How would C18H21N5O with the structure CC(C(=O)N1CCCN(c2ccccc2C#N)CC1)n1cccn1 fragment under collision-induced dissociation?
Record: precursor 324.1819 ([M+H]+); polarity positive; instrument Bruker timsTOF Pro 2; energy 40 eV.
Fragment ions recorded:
high, 30-100% at m/z 185.108 95.061.
mid, 5-30% at m/z 228.150 202.134 200.118 173.108 171.092 159.092 157.076 145.076 131.062 126.092.
